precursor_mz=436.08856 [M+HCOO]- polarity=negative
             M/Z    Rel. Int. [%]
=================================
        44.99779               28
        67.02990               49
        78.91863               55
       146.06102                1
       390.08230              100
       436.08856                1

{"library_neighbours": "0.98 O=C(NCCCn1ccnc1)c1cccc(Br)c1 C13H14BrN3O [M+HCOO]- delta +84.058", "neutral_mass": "391.0895", "formula": "C18H22BrN3O2", "fragments": "390.08230 C18H21BrN3O2-; 78.91863 Br-; 67.02990 C3H3N2-", "smiles": "O=C(CCc1cccc(Br)c1)NC1CC(Cn2ccnc2)CC1O", "instrument": "Orbitrap ID-X", "collision_energy": "stepped or merged NCE 15/20/60"}
